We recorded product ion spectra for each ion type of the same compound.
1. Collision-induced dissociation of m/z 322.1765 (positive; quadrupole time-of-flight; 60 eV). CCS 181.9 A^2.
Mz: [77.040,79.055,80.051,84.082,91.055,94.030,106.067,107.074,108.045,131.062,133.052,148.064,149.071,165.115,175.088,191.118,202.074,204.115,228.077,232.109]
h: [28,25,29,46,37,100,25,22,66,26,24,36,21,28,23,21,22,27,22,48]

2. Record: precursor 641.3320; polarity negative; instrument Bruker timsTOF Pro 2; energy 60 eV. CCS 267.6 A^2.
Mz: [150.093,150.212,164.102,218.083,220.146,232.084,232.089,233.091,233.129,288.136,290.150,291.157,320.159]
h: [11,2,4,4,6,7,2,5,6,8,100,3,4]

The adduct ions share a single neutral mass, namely 321.1692 from 322.1765 as [M+H]+, 321.1696 from 641.3320 as [2M-H]-.
FORMULA: C16H23N3O4
FRAGMENTS: from the [2M-H]- precursor, 290.150 C15H20N3O3-, 288.136 C15H18N3O3-, 233.129 C13H17N2O2-, 220.146 C12H18N3O-, 150.093 C9H12NO-
SMILES: CC(C)Cc1cc(C(=O)N2CCN(C)C(=O)C2CO)cc(O)n1
